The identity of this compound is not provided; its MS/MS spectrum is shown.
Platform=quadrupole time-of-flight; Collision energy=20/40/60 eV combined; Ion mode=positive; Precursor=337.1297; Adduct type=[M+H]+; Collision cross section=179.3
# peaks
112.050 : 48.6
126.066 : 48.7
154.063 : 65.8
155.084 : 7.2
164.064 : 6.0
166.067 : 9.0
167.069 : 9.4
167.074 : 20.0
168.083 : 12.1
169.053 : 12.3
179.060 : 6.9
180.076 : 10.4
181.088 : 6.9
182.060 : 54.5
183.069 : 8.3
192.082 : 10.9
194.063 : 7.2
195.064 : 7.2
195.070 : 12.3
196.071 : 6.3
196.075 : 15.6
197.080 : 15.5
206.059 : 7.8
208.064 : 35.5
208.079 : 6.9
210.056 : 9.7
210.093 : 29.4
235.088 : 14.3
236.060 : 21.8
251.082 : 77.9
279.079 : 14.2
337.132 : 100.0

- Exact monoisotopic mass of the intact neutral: 336.1222
- Can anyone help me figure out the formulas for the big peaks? 210.093 C14H12NO+; 210.056 C13H8NO2+; 196.075 C13H10NO+; 192.082 C14H10N+; 182.060 C12H8NO+; 168.083 C12H10N+; 167.074 C12H9N+; 112.050 C4H6N3O+
- How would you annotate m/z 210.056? C13H8NO2+
- Which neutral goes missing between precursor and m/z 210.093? C4H5N3O2
- What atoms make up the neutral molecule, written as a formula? C18H16N4O3
- How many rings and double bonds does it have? 13
- Functional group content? methoxy, benzene ring
- What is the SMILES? c12ccccc1c(-c1cc(Cn3ncn(C)c3=O)on1)c(OC)cc2
